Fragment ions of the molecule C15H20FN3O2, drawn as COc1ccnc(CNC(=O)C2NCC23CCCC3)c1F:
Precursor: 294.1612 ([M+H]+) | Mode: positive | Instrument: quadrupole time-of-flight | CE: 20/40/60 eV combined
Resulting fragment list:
>30%: 294.161 [C15H21FN3O2+], 157.078 [C7H10FN2O+], 140.051 [C7H7FNO+], 110.097 [C7H12N+], 109.065 [C7H9O+], 265.135 [C14H18FN2O2+]
5-30%: 277.135 [C15H18FN2O2+], 79.055 [C6H7+], 81.070 [C6H9+], 77.039 [C6H5+], 128.051 [C6H7FNO+], 183.057 [C8H8FN2O2+]
